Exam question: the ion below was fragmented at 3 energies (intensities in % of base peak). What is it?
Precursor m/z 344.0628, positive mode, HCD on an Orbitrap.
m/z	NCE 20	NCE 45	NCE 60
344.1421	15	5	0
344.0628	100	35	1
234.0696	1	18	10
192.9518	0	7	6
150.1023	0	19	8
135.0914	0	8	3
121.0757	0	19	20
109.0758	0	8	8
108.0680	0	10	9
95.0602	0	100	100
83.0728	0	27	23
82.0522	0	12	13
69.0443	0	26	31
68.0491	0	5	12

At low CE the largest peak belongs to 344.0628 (C14H16ClFN3O2S+); by high CE, 95.0602 (C5H7N2+) is largest.
adduct	[M+H]+
fragments	150.1023 C8H12N3+; 121.0757 C7H9N2+; 95.0602 C5H7N2+; 83.0728 C5H9N+; 82.0522 C4H6N2+; 69.0443 C3H5N2+; 68.0491 C4H6N+
formula	C14H15ClFN3O2S
smiles	O=S(=O)(c1cc(Cl)ccc1F)N1CCCC(c2ncc[nH]2)C1
